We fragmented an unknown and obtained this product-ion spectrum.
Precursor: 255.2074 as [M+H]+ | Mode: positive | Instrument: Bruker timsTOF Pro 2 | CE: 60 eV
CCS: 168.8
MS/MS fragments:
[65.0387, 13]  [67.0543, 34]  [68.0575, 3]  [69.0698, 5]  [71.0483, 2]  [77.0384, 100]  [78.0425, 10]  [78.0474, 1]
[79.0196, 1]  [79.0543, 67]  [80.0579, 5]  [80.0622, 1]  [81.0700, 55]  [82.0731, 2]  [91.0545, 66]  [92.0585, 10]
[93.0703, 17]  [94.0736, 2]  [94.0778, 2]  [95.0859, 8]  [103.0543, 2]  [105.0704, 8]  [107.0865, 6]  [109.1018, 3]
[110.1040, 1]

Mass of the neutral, [M+H]+ basis: 255.2074 - 1.0073 = 254.2001 Da
Neutral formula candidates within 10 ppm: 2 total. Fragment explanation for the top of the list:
C14H26N2O2 +2.7 ppm, 55%
C7H23FN8O +8.8 ppm, 7%
In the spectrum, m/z 109.1018 is attributed to C8H13+ from C14H26N2O2, which C7H23FN8O cannot reproduce.
Assigned: C14H26N2O2; ppm error +2.7; rings + double bonds 3.
Interpretation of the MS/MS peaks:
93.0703 C7H9+, loss of C7H18N2O2
91.0545 C7H7+, loss of C7H20N2O2
81.0700 C6H9+, loss of C8H18N2O2
79.0543 C6H7+, loss of C8H20N2O2
77.0384 C6H5+, loss of C8H22N2O2
67.0543 C5H7+, loss of C9H20N2O2
65.0387 C5H5+, loss of C9H22N2O2
Confirmed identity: 1-{3-oxaspiro[5.5]undecan-9-yl}-3-(propan-2-yl)urea, C14H26N2O2, CC(C)NC(=O)NC1CCC2(CCOCC2)CC1
